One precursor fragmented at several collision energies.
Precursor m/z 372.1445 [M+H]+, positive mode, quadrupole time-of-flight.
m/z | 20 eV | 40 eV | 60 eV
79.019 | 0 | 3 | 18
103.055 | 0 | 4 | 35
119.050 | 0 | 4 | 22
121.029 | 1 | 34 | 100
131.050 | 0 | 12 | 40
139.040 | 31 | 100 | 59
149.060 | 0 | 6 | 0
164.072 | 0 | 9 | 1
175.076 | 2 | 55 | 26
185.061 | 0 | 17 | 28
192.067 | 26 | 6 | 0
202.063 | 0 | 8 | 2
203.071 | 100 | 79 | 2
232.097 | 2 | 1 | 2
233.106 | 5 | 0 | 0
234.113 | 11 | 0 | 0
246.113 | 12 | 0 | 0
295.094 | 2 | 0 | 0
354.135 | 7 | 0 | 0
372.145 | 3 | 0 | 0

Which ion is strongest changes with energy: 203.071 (C12H11O3+) at the low end, 121.029 (C7H5O2+) at the high end.
Question: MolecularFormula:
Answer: C20H21NO6
Question: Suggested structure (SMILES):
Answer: Cc1oc(CN(C)C(=O)C2CC2c2ccc3c(c2)OCCO3)cc1C(=O)O
